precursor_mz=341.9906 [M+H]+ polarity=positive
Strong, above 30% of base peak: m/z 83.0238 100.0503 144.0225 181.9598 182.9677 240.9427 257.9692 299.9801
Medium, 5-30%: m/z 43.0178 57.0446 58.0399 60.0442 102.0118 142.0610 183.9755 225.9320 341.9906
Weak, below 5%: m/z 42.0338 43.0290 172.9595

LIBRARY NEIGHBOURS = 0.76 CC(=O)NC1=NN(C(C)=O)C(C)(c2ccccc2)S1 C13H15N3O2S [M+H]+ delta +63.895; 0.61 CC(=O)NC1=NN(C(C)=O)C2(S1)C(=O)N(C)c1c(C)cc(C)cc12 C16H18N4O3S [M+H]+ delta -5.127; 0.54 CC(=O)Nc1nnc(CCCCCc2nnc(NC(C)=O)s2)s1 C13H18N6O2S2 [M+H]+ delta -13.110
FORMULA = C12H12BrN3O2S
FRAGMENTS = 299.9801 C10H11BrN3OS+, 257.9692 C8H9BrN3S+, 240.9427 C8H6BrN2S+, 182.9677 C7H6BrN+, 181.9598 C7H5BrN+, 144.0225 C4H6N3OS+, 100.0503 C3H6N3O+, 83.0238 C3H3N2O+
SMILES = CC(=O)NC1=NN(C(C)=O)C(c2ccc(Br)cc2)S1
INSTRUMENT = Orbitrap ID-X
COLLISION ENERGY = NCE 20/30/60 merged
